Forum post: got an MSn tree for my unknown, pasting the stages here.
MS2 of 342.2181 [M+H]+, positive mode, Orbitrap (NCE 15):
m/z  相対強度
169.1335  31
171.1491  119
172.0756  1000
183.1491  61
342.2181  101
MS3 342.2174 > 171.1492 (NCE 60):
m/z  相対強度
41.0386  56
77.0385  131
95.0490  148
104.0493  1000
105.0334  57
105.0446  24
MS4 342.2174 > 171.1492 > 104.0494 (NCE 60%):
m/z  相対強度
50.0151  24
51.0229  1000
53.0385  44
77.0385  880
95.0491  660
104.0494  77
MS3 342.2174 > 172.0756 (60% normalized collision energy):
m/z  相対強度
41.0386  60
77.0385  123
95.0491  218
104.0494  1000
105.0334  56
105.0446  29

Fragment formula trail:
C20H28N3O2+ -(C11H9NO)-> C9H19N2O+
C20H28N3O2+ -(C9H18N2O)-> C11H10NO+
1. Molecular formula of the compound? C20H27N3O2
2. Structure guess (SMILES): Cc1nc(-c2ccccc2)oc1CN1CCN(CC2CCCO2)CC1
